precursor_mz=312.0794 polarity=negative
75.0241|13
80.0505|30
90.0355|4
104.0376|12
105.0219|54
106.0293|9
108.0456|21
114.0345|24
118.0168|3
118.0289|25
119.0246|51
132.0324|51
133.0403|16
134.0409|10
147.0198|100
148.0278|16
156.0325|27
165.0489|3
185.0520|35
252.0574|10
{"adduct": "[M-H]-", "neutral_mass": "313.0863", "formula": "C16H12FN3O3", "precursor_ion": "C16H11FN3O3-", "fragments": "156.0325 C9H4N2O-; 132.0324 C7H4N2O-; 119.0246 C6H3N2O-; 105.0219 C6H3NO-; 80.0505 C5H6N-", "smiles": "Cn1ccc(C(=O)Nc2cc(-c3ccccc3F)no2)cc1=O", "instrument": "Bruker timsTOF Pro 2", "collision_energy": "60 eV", "ccs": "175.8"}
